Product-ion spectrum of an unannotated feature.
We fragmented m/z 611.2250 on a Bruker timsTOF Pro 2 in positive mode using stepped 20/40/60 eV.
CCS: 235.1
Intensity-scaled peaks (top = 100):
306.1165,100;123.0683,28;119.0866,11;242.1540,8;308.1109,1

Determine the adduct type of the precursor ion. [2M+H]+
State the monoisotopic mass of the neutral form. 305.1086
Give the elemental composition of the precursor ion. C32H39N2O6S2+
MS2 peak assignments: 306.1165 C16H20NO3S+; 123.0683 C7H9NO+; 119.0866 C9H11+
m/z 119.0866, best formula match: C9H11+
Which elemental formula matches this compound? C16H19NO3S
RDBE: 8
Detected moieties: sulfone; benzene ring; pyridine
Q: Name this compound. 4-{[(2,5-dimethylphenyl)methanesulfonyl]methyl}-1-methyl-1,2-dihydropyridin-2-one
Structure, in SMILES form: S(=O)(=O)(Cc1ccn(C)c(=O)c1)Cc1cc(C)ccc1C
